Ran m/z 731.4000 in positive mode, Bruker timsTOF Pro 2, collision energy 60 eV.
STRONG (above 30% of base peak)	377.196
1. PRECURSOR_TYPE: [2M+Na]+
2. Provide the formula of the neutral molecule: C20H26N4O2
